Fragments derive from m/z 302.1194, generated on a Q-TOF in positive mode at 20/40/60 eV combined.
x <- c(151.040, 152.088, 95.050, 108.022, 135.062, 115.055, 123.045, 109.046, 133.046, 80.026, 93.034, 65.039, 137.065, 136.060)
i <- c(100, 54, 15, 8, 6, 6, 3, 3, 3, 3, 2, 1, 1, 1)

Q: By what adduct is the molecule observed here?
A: [M+H]+
Q: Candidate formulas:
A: C11H22Cl2FN3O (-0.9 ppm), C8H18F2N5O3P (+2.0 ppm), C17H16FNO3 (+2.3 ppm), C11H25Cl2N3S (-8.3 ppm), C10H21F2N3OS2 (+9.0 ppm); 39 CHNOPSFCl formulas within 10 ppm
Q: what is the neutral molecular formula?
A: C17H16FNO3
Q: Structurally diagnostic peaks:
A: 109.046 = fluorobenzyl
Q: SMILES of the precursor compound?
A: COc1ccc(C(=O)NC2(c3cccc(F)c3)CC2)c(O)c1
Q: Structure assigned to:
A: N-[1-(3-fluorophenyl)cyclopropyl]-2-hydroxy-4-methoxybenzamide
